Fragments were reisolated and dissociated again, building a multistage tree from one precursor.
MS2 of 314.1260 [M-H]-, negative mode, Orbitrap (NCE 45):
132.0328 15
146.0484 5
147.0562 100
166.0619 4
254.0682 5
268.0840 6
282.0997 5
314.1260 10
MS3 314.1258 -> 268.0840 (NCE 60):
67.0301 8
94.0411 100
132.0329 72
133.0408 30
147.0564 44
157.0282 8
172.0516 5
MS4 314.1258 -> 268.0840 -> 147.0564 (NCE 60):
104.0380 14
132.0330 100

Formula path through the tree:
C15H16N5O3- -(C2H6O)-> C13H10N5O2- -(C5H3N3O)-> C8H7N2O-
formula	C15H17N5O3
name	N-[1-(2-methoxyethyl)-1H-pyrazol-3-yl]-1-methyl-2-oxo-2,3-dihydro-1H-1,3-benzodiazole-5-carboxamide
smiles	COCCn1ccc(NC(=O)c2ccc3c(c2)[nH]c(=O)n3C)n1
